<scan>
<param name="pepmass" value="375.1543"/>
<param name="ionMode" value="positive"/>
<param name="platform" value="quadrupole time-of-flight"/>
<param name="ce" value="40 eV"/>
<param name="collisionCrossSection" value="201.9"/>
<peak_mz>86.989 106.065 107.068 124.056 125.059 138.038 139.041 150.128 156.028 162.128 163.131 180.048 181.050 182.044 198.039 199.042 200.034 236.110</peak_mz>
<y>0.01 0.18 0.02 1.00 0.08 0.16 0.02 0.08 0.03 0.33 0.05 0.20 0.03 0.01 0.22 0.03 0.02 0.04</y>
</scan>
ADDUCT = [M+H]+
CANDIDATE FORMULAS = C20H23FN2O2S (+1.6 ppm), C14H23ClF4N4O (-7.0 ppm), C13H28FN2O5PS (+7.9 ppm), C17H24F6S (-8.7 ppm); 106 CHNOPSFCl formulas within 10 ppm
FORMULA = C20H23FN2O2S
RDBE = 10
NAME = N-(4-tert-butylphenyl)-2-({[(4-fluorophenyl)carbamoyl]methyl}sulfanyl)acetamide
SMILES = CC(C)(C)c1ccc(NC(=O)CSCC(=O)Nc2ccc(F)cc2)cc1
